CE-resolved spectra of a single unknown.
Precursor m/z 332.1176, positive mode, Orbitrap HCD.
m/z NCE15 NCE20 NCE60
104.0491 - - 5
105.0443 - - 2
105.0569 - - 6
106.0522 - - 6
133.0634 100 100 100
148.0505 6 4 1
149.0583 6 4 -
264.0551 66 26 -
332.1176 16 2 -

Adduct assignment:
[M+H]+
Major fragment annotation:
264.0551 C10H10N5O2S+, 133.0634 C7H7N3+
Identify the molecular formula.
C15H17N5O2S
2D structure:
O=S(=O)(Nc1cccc2cn[nH]c12)c1ccnn1CC1CCC1
